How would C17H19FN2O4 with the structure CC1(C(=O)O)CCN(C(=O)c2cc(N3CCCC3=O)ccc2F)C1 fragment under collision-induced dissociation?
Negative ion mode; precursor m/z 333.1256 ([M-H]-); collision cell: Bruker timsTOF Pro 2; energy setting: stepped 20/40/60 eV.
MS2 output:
strong (>30%): 158.0609 [C10H8NO-] 178.0668 [C10H9FNO-] 333.1250 [C17H18FN2O4-]
medium (5-30%): 289.1341 [C16H18FN2O2-]
CCS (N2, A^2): 187.1
